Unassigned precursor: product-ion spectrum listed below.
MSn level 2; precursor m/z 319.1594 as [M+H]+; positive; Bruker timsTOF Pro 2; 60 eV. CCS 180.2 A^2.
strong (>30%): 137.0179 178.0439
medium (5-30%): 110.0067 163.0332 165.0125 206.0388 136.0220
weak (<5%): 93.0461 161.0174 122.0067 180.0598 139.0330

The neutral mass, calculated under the [M+H]+ assumption, is 319.1594 - 1.0073 = 318.1521 Da.
Mass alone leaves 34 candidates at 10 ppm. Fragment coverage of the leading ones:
C13H23FN4O2S -1.4 ppm, 63%
C16H22N4OS +2.2 ppm, 100%
C15H24ClFN2O2 +3.4 ppm, 87%
C14H24FN2O3P +4.0 ppm, 87%
C9H19FN10S +7.0 ppm, 91%
The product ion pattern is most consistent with C16H22N4OS (mass error +2.2 ppm, RDBE 8).
Here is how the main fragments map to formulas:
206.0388 C9H8N3OS+, loss of C7H15N
180.0598 C8H10N3S+, loss of C8H13NO
178.0439 C8H8N3S+, loss of C8H15NO
163.0332 C8H7N2S+, loss of C8H16N2O
161.0174 C8H5N2S+, loss of C8H18N2O
Explained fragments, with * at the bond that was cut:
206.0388 *C(=O)c1sc2nc(C)nc(N)c2c1C
180.0598 *c1sc2nc(C)nc(N)c2c1C
178.0439 *c1sc2nc(C)nc(N)c2c1C
163.0332 *c1sc2nc(C)nc(*)c2c1C
Our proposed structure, c1(C)nc(N)c2c(C)c(C(=O)N3CCCCC(C)C3)sc2n1, matches the formula C16H22N4OS.
